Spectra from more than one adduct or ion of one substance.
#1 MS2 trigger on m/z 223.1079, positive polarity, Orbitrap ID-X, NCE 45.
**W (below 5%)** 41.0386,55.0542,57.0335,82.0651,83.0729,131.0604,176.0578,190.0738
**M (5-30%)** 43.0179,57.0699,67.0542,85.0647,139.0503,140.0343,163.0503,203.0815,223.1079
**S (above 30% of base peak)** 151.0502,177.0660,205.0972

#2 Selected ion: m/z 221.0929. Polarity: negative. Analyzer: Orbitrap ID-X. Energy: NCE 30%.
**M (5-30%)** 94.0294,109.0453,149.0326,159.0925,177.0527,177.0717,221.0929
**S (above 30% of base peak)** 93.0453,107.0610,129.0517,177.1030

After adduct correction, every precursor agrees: 222.1006 from 223.1079 as [M+H]+, 222.1002 from 221.0929 as [M-H]-.
Formula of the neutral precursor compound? C11H14N2O3
Fragment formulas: from the [M+H]+ precursor, 205.0972 C11H13N2O2+, 177.0660 C9H9N2O2+, 151.0502 C7H7N2O2+, 139.0503 C6H7N2O2+, 67.0542 C5H7+
What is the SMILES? O=C(O)c1ccnc(N2CCCC2CO)c1
